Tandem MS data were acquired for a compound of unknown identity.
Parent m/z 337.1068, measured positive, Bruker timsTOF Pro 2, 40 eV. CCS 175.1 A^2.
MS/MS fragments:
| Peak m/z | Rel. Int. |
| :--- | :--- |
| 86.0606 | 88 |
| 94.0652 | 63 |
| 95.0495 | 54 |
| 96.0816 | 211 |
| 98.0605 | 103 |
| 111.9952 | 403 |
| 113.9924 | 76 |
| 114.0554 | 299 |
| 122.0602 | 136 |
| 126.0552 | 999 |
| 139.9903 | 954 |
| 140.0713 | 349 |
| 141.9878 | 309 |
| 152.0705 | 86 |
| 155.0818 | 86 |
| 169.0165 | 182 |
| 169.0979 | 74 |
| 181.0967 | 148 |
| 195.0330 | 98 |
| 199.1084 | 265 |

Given [M+H]+, one obtains M = 337.1068 - 1.0073 = 336.0995 Da.
Elemental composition C15H17ClN4O3 (+1.8 ppm, RDBE 9), picked from 92 formulas within 10 ppm.
Top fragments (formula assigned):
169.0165 C7H6ClN2O+, loss of C8H12N2O2
140.0713 C7H10NO2+, loss of C8H8ClN3O
139.9903 C6H3ClNO+, loss of C9H15N3O2
126.0552 C6H8NO2+, loss of C9H10ClN3O
114.0554 C5H8NO2+, loss of C10H10ClN3O
111.9952 C5H3ClN+, loss of C10H15N3O3
96.0816 C6H10N+, loss of C9H8ClN3O3
Answer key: 1-[1-(5-chloropyridine-3-carbonyl)azetidin-3-yl]-N-methyl-5-oxopyrrolidine-3-carboxamide (C15H17ClN4O3); SMILES CNC(=O)C1CC(=O)N(C2CN(C(=O)c3cncc(Cl)c3)C2)C1
The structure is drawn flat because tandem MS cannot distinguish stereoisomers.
